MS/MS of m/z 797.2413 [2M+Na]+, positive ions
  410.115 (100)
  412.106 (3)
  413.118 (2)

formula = C19H21N3O4S
precursor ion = C38H42N6NaO8S2+
instrument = Bruker timsTOF Pro 2
collision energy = 40 eV
ccs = 271.7
